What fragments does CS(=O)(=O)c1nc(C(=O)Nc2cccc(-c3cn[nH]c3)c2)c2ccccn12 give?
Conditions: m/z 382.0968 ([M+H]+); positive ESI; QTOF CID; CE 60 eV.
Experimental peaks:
m/z 117.045:1.00 "C7H5N2+", 116.037:0.97 "C7H4N2+", 145.040:0.95 "C8H5N2O+", 223.018:0.87, 144.032:0.73, 104.037:0.43, 90.034:0.38 "C6H4N+", 105.045:0.30, 78.985:0.28 "CH3O2S+", 131.060:0.14, 104.050:0.11 "C7H6N+", 132.068:0.11, 78.034:0.10, 159.080:0.09, 186.066:0.07 "C10H8N3O+", 89.026:0.06 "C6H3N+".
CCS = 207.5
